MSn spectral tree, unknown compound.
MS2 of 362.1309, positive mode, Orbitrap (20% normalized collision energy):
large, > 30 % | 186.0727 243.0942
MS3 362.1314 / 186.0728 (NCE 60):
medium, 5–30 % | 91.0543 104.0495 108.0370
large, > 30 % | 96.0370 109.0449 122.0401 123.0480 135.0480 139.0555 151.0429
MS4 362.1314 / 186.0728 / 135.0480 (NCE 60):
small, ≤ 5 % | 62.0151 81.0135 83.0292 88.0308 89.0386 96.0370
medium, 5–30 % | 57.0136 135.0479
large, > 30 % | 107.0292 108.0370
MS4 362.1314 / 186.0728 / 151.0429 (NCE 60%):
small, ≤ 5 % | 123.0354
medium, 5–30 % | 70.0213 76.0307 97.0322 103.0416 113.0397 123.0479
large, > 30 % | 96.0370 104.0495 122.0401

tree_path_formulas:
C18H18F2N3O3+, minus C9H8N2O2 gives C9H10F2NO+, minus CH4FO gives C8H6FN+
C18H18F2N3O3+, minus C9H8N2O2 gives C9H10F2NO+, minus CH4F gives C8H6FNO+
adduct	[M+H]+
formula	C18H17F2N3O3
smiles	c1(C2CNC(=O)C2NC(=O)Nc2ccccc2)c(F)cc(OC)cc1F
